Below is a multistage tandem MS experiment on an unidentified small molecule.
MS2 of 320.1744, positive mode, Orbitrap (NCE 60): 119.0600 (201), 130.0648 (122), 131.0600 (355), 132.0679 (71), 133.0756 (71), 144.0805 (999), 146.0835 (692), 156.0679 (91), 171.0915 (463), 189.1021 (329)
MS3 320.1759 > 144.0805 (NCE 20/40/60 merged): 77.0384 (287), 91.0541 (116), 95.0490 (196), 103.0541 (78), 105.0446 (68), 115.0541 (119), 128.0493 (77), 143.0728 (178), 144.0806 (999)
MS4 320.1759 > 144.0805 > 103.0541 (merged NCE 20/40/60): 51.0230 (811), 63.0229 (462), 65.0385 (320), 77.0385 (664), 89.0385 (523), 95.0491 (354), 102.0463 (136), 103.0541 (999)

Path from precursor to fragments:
C20H22N3O+ -(C10H12N2O)-> C10H10N+ -(C2H3N)-> C8H7+
- What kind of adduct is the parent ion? [M+H]+
- Composition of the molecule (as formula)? C20H21N3O
- Translate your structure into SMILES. Cc1[nH]c2ccccc2c1Cc1nc2ccccc2n1CC(C)O
